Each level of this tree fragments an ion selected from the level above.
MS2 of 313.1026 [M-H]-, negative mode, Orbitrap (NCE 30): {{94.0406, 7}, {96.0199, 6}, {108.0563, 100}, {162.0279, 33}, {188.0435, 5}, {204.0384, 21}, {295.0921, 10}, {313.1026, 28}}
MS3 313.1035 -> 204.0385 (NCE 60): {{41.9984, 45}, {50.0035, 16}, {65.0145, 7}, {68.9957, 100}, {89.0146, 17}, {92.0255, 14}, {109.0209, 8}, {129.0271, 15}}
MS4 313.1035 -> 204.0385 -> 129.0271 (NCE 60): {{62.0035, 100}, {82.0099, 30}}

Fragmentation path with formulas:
C12H12F3N6O- -(C5H7N3)-> C7H5F3N3O- -(C2H2FNO)-> C5H3F2N2-
Question: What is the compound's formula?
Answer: C12H13F3N6O
Question: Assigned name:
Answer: N-{[(2R,5S)-5-(1H-1,2,4-triazol-5-yl)oxolan-2-yl]methyl}-4-(trifluoromethyl)pyrimidin-2-amine
Question: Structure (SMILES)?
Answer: FC(F)(F)c1ccnc(NCC2CCC(c3ncn[nH]3)O2)n1
